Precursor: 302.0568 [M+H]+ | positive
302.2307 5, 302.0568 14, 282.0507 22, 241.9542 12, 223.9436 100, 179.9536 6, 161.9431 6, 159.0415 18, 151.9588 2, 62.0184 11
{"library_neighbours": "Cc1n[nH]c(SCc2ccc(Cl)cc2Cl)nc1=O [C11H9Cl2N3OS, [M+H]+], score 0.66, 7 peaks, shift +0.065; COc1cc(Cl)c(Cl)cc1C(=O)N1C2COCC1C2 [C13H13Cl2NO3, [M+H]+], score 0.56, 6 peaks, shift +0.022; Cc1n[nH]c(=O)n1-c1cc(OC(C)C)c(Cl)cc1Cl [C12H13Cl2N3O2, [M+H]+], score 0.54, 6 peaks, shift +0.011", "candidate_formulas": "C10H7N9OS (+0.3 ppm), C12H10F3N3OS (-0.5 ppm), C9H9ClFN7O2 (+1.6 ppm), C15H12NO4P (-2.9 ppm); 28 CHNOPSFCl formulas within 5 ppm", "formula": "C12H10F3N3OS", "instrument": "Orbitrap ID-X", "collision_energy": "NCE 15"}
